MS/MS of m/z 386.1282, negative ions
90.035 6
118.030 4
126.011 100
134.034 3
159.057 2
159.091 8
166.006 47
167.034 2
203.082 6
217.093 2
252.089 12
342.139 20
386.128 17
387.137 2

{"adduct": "[M-H]-", "formula": "C20H22ClN3O3", "smiles": "O=C(CN1CCN(Cc2ccc(C(=O)O)cc2)CC1)Nc1ccccc1Cl", "instrument": "Bruker timsTOF Pro 2", "collision_energy": "40 eV", "ccs": "210.9"}
